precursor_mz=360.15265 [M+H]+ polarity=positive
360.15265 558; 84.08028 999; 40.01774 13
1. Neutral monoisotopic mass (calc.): 359.1457
2. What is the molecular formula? C16H20F3N3O3
3. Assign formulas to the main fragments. 84.08028 C5H10N+
4. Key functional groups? amide, tertiary amine, piperazine, pyrrolidine, furan, trifluoromethyl
5. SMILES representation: c1(C(F)(F)F)occc1C(=O)N1CCN(C(=O)C2CCCN2C)CC1
6. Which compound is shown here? 1-(1-methylpyrrolidine-2-carbonyl)-4-[2-(trifluoromethyl)furan-3-carbonyl]piperazine
7. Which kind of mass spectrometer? Orbitrap ID-X
8. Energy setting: 20% (normalized)
